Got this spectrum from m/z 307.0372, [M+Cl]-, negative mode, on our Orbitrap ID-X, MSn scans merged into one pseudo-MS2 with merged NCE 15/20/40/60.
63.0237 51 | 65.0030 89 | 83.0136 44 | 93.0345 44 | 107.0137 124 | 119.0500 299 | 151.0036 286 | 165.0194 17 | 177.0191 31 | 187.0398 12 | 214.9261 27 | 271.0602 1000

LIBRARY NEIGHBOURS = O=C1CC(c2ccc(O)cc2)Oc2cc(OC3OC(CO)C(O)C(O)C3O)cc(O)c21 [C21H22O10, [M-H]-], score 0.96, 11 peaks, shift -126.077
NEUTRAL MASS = 272.0685
FORMULA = C15H12O5
RDBE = 10
NP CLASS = Shikimates and Phenylpropanoids > Flavonoids
GROUPS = ketone, phenol, benzene ring
SMILES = c1cc(C2CC(=O)c3c(O)cc(O)cc3O2)ccc1O
NAME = naringenin
REPORTED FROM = Solanum lycopersicum, Prunus persica, Prunus avium and 169 more
